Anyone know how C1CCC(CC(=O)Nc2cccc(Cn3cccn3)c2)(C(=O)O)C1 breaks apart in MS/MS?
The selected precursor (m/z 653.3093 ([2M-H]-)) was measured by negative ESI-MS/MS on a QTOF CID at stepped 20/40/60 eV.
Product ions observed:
Weak:
109.0661 282.1612
Medium:
153.0557 172.0882 308.1413
Strong:
326.1514
